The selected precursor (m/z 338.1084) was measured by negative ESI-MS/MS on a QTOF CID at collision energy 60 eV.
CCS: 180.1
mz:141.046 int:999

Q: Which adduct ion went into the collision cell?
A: [M-H]-
Q: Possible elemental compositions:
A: C17H17N5OS (+0.9 ppm), C14H18FN5O2S (-2.5 ppm), C14H15F2N5O3 (+4.1 ppm), C11H19F2N5O3S (-5.9 ppm), C10H19F5N3O2P (+6.4 ppm); 65 CHNOPSFCl formulas within 10 ppm
Q: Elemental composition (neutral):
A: C17H17N5OS
Q: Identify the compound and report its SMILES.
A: CCn1nccc1CCSc1nnc(-c2c[nH]c3ccccc23)o1
